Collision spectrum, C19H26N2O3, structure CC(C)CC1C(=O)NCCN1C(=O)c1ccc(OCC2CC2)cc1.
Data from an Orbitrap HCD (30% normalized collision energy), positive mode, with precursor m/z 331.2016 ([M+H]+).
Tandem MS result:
112.1120, 3
121.0283, 39
164.0706, 58
175.0755, 33
218.1177, 100
303.2070, 9
